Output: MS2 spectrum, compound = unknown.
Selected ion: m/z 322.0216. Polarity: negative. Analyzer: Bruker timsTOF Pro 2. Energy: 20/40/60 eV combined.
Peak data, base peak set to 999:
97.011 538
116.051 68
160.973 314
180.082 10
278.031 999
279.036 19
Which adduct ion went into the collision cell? [M-H]-. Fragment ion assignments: 278.031 C13H12NO2S2-; 160.973 C5H5O2S2-; 97.011 C5H5S-. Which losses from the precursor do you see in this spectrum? CO2 (carbon dioxide) to 278.031. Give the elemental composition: C14H13NO4S2. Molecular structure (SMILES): Cc1ccc(S(=O)(=O)N2CC(C(=O)O)c3ccccc32)s1. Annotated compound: 1-[(5-methylthiophen-2-yl)sulfonyl]-2,3-dihydro-1H-indole-3-carboxylic acid.
